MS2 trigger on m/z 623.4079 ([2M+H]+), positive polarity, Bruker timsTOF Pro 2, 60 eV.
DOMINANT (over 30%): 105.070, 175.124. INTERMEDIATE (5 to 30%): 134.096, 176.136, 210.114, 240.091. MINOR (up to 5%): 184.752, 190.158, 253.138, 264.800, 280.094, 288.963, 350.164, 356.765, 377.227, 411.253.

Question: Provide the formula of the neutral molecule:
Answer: C19H25N3O
Question: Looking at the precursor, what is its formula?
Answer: C38H51N6O2+
Question: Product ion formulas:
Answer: 105.070 C8H9+
Question: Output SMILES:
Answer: CC(C)Cc1ccccc1CNC(=O)c1cc(C2CC2)n(C)n1
Question: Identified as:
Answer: 5-cyclopropyl-1-methyl-N-{[2-(2-methylpropyl)phenyl]methyl}-1H-pyrazole-3-carboxamide
